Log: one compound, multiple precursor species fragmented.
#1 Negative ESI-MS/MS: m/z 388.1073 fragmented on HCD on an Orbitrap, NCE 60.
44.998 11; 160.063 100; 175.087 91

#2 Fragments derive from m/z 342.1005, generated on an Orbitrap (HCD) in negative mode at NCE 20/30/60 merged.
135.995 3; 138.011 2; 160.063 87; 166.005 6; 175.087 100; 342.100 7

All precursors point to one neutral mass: 343.1091 from 388.1073 as [M+HCOO]-; 343.1078 from 342.1005 as [M-H]-.
formula	C18H18ClN3O2
fragments	from the [M+HCOO]- precursor, 175.087 C10H11N2O-
smiles	CN1C(=O)CCc2cc(NC(=O)NCc3ccc(Cl)cc3)ccc21
